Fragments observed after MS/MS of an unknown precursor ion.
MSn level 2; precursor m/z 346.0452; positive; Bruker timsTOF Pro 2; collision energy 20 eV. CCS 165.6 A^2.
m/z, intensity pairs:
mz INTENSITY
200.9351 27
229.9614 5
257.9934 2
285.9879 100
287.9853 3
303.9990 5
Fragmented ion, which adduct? [M+H]+. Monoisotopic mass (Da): 345.0376. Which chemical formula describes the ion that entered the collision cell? C14H18BrFNO3+. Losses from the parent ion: C3H6 (propene) to 303.9990. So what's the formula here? C14H17BrFNO3. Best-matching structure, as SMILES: CC(C)OC(=O)C(C)CNC(=O)c1c(F)cccc1Br.
